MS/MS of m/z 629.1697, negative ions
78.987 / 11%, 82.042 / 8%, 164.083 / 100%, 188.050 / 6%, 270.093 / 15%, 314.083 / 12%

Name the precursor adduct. [2M-H]-. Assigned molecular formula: C12H17N3O5S. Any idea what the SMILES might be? CS(=O)(=O)CCn1ccc(NC(=O)C2(C(=O)O)CCC2)n1. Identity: 1-{[1-(2-methanesulfonylethyl)-1H-pyrazol-3-yl]carbamoyl}cyclobutane-1-carboxylic acid. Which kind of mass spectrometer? Bruker timsTOF Pro 2. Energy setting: 40 eV. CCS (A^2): 231.8.
